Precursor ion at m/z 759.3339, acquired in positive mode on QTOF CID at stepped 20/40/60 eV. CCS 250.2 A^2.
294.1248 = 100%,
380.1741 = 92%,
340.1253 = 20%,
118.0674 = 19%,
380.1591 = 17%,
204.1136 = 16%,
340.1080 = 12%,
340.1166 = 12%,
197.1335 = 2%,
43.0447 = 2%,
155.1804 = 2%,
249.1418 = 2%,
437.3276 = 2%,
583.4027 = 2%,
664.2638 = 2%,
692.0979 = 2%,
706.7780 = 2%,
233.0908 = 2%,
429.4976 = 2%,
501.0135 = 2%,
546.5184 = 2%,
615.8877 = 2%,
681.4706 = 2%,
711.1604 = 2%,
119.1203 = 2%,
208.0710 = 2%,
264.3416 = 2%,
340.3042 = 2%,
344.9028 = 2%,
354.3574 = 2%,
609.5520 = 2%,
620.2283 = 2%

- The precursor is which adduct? [2M+H]+
- Formula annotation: C20H21N5O3
- Key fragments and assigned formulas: 294.1248 C17H16N3O2+, 204.1136 C11H14N3O+
- Groups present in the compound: methoxy, aniline nitrogen, urea, benzene ring
- Top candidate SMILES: c1ccc(-c2nnc(CNc3ccccc3CN3CCNC3=O)o2)c(OC)c1
- Exam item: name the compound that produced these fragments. 1-{[2-({[5-(2-methoxyphenyl)-1,3,4-oxadiazol-2-yl]methyl}amino)phenyl]methyl}imidazolidin-2-one
